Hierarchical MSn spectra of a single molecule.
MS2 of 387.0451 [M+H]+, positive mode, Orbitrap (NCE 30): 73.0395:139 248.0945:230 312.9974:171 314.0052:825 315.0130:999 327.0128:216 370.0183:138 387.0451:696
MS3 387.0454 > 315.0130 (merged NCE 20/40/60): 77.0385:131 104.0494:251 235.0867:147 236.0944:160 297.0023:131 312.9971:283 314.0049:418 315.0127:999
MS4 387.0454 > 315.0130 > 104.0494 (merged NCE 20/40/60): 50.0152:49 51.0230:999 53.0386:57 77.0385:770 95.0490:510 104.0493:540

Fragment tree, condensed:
C17H16BrN4O2+ -(C2H4N2O)-> C15H12BrN2O+
Composition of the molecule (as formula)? C17H15BrN4O2
Tentative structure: NNC(=O)COc1ccc(Br)cc1-c1ccnn1-c1ccccc1
